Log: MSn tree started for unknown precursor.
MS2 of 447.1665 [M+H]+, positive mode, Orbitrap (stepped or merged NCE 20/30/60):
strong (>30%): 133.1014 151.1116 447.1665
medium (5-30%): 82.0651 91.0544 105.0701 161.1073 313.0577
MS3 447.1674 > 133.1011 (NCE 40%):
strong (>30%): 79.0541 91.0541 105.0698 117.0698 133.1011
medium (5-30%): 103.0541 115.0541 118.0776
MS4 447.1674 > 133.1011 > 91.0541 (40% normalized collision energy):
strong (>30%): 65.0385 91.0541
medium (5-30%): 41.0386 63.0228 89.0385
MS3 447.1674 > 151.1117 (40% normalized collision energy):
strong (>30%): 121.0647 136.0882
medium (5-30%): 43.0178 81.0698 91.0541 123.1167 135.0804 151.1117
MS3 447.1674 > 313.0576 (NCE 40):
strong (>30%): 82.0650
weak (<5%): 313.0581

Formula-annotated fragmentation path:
C19H26F3N4O3S+ -(C9H13F3N4O3S)-> C10H13+ -(C3H6)-> C7H7+
C19H26F3N4O3S+ -(C10H14)-> C9H12F3N4O3S+
Q: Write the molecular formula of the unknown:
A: C19H25F3N4O3S
Q: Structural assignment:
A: Cc1cc(C)c(C)c(S(=O)(=O)N2CCC(n3nc(C(F)(F)F)n(C)c3=O)CC2)c1C
